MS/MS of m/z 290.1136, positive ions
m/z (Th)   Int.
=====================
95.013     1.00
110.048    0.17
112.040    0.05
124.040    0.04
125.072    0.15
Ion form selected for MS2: [M+H]+. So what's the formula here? C14H15N3O4. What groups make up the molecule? amide, methoxy, pyridine, furan. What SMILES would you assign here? COc1ncccc1NC(=O)CCNC(=O)c1ccoc1. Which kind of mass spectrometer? Bruker timsTOF Pro 2. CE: 40 eV. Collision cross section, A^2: 169.2.
